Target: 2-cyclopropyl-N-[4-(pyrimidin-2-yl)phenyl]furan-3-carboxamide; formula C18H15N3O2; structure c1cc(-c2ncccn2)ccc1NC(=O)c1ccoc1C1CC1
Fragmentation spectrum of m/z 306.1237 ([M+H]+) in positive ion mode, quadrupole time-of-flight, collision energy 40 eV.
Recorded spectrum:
     m/z (Th)    height (%)           Ion
       77.040            37         C6H5+
       79.055            50         C6H7+
      107.050           100        C7H7O+
      135.045            50       C8H7O2+
      170.072            11      C10H8N3+
      173.072            13
      198.065             8     C11H8N3O+
      222.103             7     C14H12N3+
